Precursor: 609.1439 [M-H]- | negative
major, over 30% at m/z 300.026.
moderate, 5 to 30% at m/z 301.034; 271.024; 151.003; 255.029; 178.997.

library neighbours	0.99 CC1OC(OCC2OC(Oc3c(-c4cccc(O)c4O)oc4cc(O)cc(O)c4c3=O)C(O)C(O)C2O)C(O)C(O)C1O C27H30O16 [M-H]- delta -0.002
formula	C27H30O16
fragments	301.034 C15H9O7-; 300.026 C15H8O7-; 271.024 C14H7O6-; 255.029 C14H7O5-; 151.003 C7H3O4-
class	Flavonoid glycosides
np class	Shikimates and Phenylpropanoids > Flavonoids > Flavonols
smiles	CC1OC(OCC2OC(Oc3c(-c4ccc(O)c(O)c4)oc4cc(O)cc(O)c4c3=O)C(O)C(O)C2O)C(O)C(O)C1O
name	RUTIN
instrument	Orbitrap ID-X
collision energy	45% (normalized)
